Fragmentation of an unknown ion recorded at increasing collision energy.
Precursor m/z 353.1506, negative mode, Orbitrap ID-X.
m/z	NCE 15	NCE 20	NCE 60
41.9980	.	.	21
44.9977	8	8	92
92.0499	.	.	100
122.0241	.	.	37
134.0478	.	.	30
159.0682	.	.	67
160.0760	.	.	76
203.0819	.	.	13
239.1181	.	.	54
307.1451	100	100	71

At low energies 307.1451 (C19H19N2O2-) dominates the spectrum; 92.0499 (C6H6N-) does so at high energies.
What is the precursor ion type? [M+HCOO]-. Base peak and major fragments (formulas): 307.1451 C19H19N2O2-, 239.1181 C15H15N2O-, 203.0819 C11H11N2O2-, 160.0760 C10H10NO-, 159.0682 C10H9NO-, 134.0478 C7H6N2O-, 92.0499 C6H6N-, 41.9980 CNO-. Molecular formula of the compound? C19H20N2O2. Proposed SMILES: CC(NC(=O)c1ccc(NC(=O)C2CC2)cc1)c1ccccc1.
